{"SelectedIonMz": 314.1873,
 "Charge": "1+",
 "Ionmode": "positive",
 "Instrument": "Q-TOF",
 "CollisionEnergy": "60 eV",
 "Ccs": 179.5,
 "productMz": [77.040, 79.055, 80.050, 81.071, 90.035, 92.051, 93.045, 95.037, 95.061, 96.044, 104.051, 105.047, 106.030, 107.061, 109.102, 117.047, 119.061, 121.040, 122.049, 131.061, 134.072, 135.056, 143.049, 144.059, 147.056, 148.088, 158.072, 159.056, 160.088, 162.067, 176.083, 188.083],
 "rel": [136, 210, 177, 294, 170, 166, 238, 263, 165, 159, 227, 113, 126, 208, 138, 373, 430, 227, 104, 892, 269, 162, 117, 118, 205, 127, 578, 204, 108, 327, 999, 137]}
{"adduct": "[M+H]+", "formula": "C18H23N3O2", "groups": "amide, furan, pyrazole", "name": "2-(1-ethenylcyclohexyl)-N-[3-(furan-2-yl)-1-methyl-1H-pyrazol-4-yl]acetamide", "smiles": "c1(-c2ccco2)nn(C)cc1NC(=O)CC1(C=C)CCCCC1"}
